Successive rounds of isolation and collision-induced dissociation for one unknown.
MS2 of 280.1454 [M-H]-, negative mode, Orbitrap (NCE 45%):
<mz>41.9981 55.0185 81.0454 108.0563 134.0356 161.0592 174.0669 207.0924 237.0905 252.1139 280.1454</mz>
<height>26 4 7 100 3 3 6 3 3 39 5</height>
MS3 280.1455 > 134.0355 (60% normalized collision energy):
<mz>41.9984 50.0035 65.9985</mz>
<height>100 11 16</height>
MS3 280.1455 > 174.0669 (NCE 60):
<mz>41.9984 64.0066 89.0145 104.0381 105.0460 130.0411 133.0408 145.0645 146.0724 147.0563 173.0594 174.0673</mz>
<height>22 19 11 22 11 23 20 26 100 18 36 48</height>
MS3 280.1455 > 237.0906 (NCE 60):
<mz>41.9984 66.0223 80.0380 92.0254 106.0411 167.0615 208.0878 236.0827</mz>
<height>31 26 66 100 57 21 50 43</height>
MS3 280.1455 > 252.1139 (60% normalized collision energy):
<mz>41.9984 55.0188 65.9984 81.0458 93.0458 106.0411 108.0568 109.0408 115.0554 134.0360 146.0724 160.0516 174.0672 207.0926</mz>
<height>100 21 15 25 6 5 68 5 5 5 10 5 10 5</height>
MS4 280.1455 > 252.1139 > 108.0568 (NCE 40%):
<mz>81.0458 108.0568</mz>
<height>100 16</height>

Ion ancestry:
C17H18N3O- -(C11H14)-> C6H4N3O-
C17H18N3O- -(C8H10)-> C9H8N3O-
C17H18N3O- -(C3H7)-> C14H11N3O-
C17H18N3O- -(C2H4)-> C15H14N3O- -(C10H8O)-> C5H6N3-
FORMULA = C17H19N3O
SMILES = c1cccc(CC2(C(=O)Nc3cnc(C)nc3)CCC2)c1
